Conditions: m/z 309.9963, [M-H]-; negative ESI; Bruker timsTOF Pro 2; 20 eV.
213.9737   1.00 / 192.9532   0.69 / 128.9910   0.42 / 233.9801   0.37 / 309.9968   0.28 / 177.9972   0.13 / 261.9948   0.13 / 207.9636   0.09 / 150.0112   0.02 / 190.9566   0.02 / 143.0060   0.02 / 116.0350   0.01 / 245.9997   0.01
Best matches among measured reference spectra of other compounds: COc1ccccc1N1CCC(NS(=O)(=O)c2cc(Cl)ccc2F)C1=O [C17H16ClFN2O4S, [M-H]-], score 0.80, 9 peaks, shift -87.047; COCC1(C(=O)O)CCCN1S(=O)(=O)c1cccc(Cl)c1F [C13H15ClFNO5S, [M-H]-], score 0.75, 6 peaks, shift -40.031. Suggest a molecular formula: C10H11ClFNO5S. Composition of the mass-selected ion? C10H10ClFNO5S-. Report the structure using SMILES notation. COCC(NS(=O)(=O)c1cccc(Cl)c1F)C(=O)O. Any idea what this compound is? 2-(3-chloro-2-fluorobenzenesulfonamido)-3-methoxypropanoic acid.
